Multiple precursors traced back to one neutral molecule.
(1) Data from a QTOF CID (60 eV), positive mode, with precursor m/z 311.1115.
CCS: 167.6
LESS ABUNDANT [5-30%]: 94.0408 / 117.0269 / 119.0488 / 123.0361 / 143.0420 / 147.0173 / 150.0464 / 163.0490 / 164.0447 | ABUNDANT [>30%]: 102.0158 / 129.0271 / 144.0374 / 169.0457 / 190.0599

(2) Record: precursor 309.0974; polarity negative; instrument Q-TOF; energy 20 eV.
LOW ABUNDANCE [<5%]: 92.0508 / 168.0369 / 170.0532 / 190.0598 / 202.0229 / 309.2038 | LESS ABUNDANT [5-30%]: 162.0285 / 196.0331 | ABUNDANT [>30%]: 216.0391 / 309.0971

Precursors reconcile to 310.1042 from 311.1115 as [M+H]+; 310.1047 from 309.0974 as [M-H]-.
From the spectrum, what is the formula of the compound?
C14H13F3N4O
Note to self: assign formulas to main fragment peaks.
from the [M+H]+ precursor, 190.0599 C7H7F3N3+; 164.0447 C5H5F3N3+; 150.0464 C7H5FN3+; 147.0173 C5H2F3N2+; 119.0488 C8H7O+
In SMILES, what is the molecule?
CC(Nc1nccc(C(F)(F)F)n1)C(=O)Nc1ccccc1
